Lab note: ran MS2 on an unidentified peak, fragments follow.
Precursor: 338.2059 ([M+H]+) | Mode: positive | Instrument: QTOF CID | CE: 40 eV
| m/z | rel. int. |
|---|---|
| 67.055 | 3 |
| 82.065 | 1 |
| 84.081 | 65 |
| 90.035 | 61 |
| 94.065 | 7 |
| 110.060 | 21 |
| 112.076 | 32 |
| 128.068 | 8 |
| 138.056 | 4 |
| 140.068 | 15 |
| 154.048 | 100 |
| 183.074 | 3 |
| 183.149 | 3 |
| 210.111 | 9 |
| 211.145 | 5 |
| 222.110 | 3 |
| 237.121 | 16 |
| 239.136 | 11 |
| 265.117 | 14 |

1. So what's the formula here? C15H26F3N3O2
2. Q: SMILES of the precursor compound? CC(C)CNC(=O)N1CCCC(C(=O)N(C)CCC(F)(F)F)C1
